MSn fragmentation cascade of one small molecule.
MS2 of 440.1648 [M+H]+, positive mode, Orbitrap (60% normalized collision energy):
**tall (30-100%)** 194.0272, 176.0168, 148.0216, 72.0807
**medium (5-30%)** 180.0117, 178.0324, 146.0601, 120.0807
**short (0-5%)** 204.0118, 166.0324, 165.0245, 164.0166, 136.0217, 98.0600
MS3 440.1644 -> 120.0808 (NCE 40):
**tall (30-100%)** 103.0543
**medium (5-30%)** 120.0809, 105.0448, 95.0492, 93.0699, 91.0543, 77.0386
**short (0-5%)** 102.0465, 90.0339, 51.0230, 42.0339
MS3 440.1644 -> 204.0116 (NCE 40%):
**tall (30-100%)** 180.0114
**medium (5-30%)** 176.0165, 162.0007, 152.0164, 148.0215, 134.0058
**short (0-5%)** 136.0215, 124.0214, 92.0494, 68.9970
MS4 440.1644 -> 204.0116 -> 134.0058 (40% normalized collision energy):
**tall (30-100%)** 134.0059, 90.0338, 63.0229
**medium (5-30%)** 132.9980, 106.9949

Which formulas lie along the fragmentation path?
C23H26N3O4S+ -(C15H16N2O4S)-> C8H10N+
C23H26N3O4S+ -(C13H20N2O2)-> C10H6NO2S+ -(C3H2O2)-> C7H4NS+
- what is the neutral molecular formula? C23H25N3O4S
- Assigned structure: O=C(NC(Cc1ccccc1)C(=O)N1CCCC1)C(O)C(O)c1nc2ccccc2s1
